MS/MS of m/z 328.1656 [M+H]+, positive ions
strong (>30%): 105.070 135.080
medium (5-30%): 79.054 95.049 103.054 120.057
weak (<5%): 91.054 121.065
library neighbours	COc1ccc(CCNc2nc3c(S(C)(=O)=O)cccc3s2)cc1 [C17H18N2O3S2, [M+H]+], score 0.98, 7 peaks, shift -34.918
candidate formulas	C18H21N3O3 (+0.1 ppm), C9H23FN7O3P (-0.2 ppm), C13H24F3N3OS (-2.7 ppm), C13H21F4N3O2 (+4.1 ppm); 19 CHNOPSFCl formulas within 5 ppm
formula	C18H21N3O3
groups	methoxy, benzene ring
smiles	CCCc1nc(-c2noc(CC(C)c3ccccc3OC)n2)co1
instrument	Orbitrap ID-X
collision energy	NCE 60
